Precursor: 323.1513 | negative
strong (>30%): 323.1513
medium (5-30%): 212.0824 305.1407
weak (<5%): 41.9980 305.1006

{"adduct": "[M-H]-", "candidate_formulas": "C18H20N4O2 (-0.2 ppm), C12H26Cl2N6 (-3.2 ppm), C11H17FN10O (+4.6 ppm); 18 CHNOPSFCl formulas within 5 ppm", "formula": "C18H20N4O2", "fragments": "305.1407 C18H17N4O-; 212.0824 C12H10N3O-", "groups": "amide; benzene ring", "smiles": "Cc1ccc(-c2ccc(C(=O)NC3CCC(C(N)=O)C3)cc2)nn1", "instrument": "Orbitrap ID-X", "collision_energy": "20% (normalized)"}
